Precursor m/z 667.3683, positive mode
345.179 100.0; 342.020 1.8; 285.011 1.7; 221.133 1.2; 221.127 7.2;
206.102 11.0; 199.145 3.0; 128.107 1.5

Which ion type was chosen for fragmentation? [2M+Na]+
Give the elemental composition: C17H26N2O4
Which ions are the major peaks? 345.179 C17H26N2NaO4+, 221.127 C10H18N2NaO2+
Groups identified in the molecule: amide, methoxy, tertiary amine, benzene ring, pyrrolidine
Give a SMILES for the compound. COc1cccc(OCC(=O)N(C)CC2CC(OC)CN2C)c1
MS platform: Bruker timsTOF Pro 2
CE: stepped 20/40/60 eV
Collision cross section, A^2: 234.1
